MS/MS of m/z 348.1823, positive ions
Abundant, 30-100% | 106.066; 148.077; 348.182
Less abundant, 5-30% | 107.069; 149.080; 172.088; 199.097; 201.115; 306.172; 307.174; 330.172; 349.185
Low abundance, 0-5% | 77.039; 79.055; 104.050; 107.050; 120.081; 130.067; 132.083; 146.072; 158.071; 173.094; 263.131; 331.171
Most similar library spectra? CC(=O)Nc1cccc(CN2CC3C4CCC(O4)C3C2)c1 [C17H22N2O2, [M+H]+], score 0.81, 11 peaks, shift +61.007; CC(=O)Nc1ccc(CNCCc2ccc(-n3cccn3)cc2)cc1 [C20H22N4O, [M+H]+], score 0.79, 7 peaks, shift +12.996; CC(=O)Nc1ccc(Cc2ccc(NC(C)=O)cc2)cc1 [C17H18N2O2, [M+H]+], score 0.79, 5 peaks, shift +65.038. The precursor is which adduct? [M+H]+. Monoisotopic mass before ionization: 347.1746. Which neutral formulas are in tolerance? C20H21N5O (+1.2 ppm), C11H27ClFN5O4 (+4.2 ppm), C12H25F4N5S (-4.8 ppm); 40 CHNOPSFCl formulas within 10 ppm. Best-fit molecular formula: C20H21N5O. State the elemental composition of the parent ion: C20H22N5O+. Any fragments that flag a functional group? 77.039 = phenyl. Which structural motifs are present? amide, tertiary amine, benzene ring. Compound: N-[3-({3-phenyl-5H,6H,7H,8H-[1,2,4]triazolo[4,3-a]pyrazin-7-yl}methyl)phenyl]acetamide. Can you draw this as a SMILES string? CC(=O)Nc1cccc(CN2CCn3c(nnc3-c3ccccc3)C2)c1. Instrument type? Bruker timsTOF Pro 2. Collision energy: 20/40/60 eV combined. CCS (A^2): 178.3.
